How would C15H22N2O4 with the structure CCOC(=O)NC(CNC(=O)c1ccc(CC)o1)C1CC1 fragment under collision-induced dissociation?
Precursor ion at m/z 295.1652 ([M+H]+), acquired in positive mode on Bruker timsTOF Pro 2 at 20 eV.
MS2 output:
295.1663 4 C15H23N2O4+
249.1248 11 C13H17N2O3+
206.1184 85 C12H16NO2+
156.1027 4 C8H14NO2+
152.0714 7 C8H10NO2+
150.0923 6 C9H12NO+
140.0713 3 C7H10NO2+
123.0447 100 C7H7O2+
Collision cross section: 173.0
